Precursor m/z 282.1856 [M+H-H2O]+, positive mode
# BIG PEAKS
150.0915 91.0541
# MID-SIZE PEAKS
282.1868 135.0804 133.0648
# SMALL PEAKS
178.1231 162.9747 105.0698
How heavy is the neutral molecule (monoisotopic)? 299.1885. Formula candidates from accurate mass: C11H27ClFN5O (+0.2 ppm), C10H27FN5O2P (+0.8 ppm), C19H25NO2 (+1.2 ppm), C9H23F2N7O2 (+2.5 ppm), C16H26FNO3 (-2.6 ppm); 9 CHNOPSFCl formulas within 5 ppm. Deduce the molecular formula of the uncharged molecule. C19H25NO2. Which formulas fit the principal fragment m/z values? 178.1231 C11H16NO+; 150.0915 C9H12NO+; 135.0804 C9H11O+; 133.0648 C9H9O+; 105.0698 C8H9+; 91.0541 C7H7+. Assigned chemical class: Benzenoids > Benzene and substituted derivatives > Phenylpropanes. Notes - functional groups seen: phenol; alcohol; secondary amine; benzene ring. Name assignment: Lopac-N-153. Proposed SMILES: CC(CCc1ccccc1)NC(C)C(O)c1ccc(O)cc1. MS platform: Orbitrap ID-X. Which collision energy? NCE 30%.
